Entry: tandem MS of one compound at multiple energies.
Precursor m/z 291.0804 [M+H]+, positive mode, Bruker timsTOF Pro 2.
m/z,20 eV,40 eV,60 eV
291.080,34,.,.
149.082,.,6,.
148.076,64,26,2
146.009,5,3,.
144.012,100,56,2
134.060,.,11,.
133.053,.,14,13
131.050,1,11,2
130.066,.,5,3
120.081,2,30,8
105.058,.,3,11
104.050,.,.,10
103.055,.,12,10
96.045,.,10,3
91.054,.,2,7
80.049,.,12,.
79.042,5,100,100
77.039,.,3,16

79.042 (C5H5N+) becomes the base peak at high energy, while 144.012 (C5H6NO2S+) holds that role at low energy.
1. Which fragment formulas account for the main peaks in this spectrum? 148.076 C9H10NO+, 144.012 C5H6NO2S+, 134.060 C8H8NO+, 133.053 C8H7NO+, 131.050 C9H7O+, 120.081 C8H10N+, 105.058 C7H7N+, 103.055 C8H7+
2. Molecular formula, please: C14H14N2O3S
3. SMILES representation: CC1COc2ccccc2N1S(=O)(=O)c1cccnc1
4. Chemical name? 3-methyl-4-(pyridine-3-sulfonyl)-3,4-dihydro-2H-1,4-benzoxazine
